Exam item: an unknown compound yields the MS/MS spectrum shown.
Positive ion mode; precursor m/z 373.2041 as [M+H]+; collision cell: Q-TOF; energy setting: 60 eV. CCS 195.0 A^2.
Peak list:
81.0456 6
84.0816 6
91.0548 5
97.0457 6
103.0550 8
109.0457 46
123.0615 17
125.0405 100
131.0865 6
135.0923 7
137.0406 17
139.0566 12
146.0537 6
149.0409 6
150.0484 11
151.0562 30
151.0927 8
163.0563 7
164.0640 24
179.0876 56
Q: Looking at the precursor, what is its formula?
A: C20H26FN4O2+
Q: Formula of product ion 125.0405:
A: C7H6FO+
Q: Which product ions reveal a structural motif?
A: 109.0457 = fluorobenzyl
Q: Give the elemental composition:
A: C20H25FN4O2
Q: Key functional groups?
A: urea; benzene ring; piperidine; pyrazole; aryl fluoride
Q: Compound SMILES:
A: CC1(C)CC(NC(=O)N2CCC(c3cn[nH]c3)CC2)c2ccc(F)cc2O1
